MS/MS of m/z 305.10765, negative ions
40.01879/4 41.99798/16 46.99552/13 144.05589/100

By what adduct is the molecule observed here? [M-H]-. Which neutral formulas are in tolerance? C14H18N4O2S (-0.4 ppm), C9H19ClN8S (+2.4 ppm), C10H21ClF2N2O4 (-2.8 ppm); 22 CHNOPSFCl formulas within 5 ppm. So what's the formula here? C14H18N4O2S. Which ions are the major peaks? 46.99552 CH3S-, 41.99798 CNO-, 40.01879 C2H2N-. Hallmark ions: 41.99798 = cyanate. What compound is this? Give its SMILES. CSCCC(CO)NC(=O)c1cc(-c2ccccn2)n[nH]1. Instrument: Orbitrap ID-X. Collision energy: NCE 60.
